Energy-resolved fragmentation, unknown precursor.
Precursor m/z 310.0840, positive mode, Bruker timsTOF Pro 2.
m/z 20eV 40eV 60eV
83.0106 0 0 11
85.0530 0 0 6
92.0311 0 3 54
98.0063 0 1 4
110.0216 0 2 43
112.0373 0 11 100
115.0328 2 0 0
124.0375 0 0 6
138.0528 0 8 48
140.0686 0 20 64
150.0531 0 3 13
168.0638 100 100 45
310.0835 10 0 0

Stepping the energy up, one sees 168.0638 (C6H9F3NO+) lose its lead to 112.0373 (C3H5F3N+).
{"adduct": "[M+H]+", "fragments": "168.0638 C6H9F3NO+, 150.0531 C6H7F3N+, 140.0686 C5H9F3N+, 138.0528 C5H7F3N+, 112.0373 C3H5F3N+, 110.0216 C3H3F3N+, 92.0311 C3H4F2N+, 83.0106 C2H2F3+", "formula": "C11H14F3N3O2S", "smiles": "O=C(NCc1nccs1)C1COCCN1CC(F)(F)F"}
